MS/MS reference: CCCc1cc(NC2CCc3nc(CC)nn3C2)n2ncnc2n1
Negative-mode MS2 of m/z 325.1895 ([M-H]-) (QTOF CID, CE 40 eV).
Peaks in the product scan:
**above 30% of base peak** 176.094
**5-30%** 83.037, 135.067, 325.190
**below 5%** 134.072, 161.083
CCS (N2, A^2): 189.3
